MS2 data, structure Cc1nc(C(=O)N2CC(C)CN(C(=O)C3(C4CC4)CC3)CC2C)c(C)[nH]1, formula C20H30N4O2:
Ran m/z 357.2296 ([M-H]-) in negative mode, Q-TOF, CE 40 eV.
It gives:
strong (>30%): 317.1984 [C17H25N4O2-] 95.0607 [C5H7N2-] 235.1805 [C14H23N2O-]
medium (5-30%): 124.0753 [C7H10NO-] 357.2294 [C20H29N4O2-] 120.0558 [C6H6N3-]
weak (<5%): 195.1492 [C11H19N2O-] 196.1551 178.0977 [C9H12N3O-]
Ion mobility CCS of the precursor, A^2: 215.6
